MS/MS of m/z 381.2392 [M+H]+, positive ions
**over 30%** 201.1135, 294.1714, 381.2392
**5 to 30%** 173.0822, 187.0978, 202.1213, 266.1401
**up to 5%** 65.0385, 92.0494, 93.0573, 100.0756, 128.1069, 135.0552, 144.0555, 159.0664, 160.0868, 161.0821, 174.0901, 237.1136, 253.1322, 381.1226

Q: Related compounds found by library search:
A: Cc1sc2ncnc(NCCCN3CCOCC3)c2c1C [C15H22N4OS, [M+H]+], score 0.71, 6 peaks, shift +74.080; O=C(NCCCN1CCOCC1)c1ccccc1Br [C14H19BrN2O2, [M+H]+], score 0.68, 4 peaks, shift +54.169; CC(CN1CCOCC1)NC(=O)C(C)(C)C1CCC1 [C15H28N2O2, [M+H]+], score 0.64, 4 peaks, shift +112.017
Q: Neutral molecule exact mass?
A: 380.2325
Q: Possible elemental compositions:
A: C21H28N6O (-1.4 ppm), C16H28F4N6 (+2.0 ppm), C19H37ClO5 (-2.7 ppm); 21 CHNOPSFCl formulas within 5 ppm
Q: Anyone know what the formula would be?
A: C21H28N6O
Q: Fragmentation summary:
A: 294.1714 C17H20N5+, 266.1401 C15H16N5+, 202.1213 C11H14N4+, 201.1135 C11H13N4+, 187.0978 C10H11N4+, 174.0901 C9H10N4+, 173.0822 C9H9N4+, 93.0573 C6H7N+
Q: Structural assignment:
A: Cc1c(C)n(Cc2ccncc2)c2ncnc(NCCCN3CCOCC3)c12
Q: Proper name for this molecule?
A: 5,6-dimethyl-N-[3-(morpholin-4-yl)propyl]-7-(pyridin-4-ylmethyl)-7H-pyrrolo[2,3-d]pyrimidin-4-amine
Q: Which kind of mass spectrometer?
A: Orbitrap ID-X, MSn scans merged into one pseudo-MS2
Q: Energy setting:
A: NCE 20/30/40/60 merged
